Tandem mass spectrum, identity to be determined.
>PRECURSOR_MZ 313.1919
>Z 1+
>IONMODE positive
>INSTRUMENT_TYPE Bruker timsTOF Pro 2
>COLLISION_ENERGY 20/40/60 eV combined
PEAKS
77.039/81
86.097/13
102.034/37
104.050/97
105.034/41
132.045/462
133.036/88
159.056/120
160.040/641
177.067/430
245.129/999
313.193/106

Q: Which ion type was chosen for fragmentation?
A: [M+H]+
Q: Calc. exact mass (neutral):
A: 312.1838
Q: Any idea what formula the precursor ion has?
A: C19H25N2O2+
Q: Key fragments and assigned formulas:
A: 245.129 C14H17N2O2+; 160.040 C9H6NO2+; 132.045 C8H6NO+
Q: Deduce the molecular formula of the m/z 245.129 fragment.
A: C14H17N2O2+
Q: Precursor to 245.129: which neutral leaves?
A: C5H8
Q: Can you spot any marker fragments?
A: 77.039 = phenyl
Q: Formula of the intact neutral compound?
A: C19H24N2O2
Q: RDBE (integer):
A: 9
Q: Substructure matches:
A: amide, benzene ring
Q: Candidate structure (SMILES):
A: O=C(Cc1noc2ccccc12)N(C1CCCC1)C1CCCC1
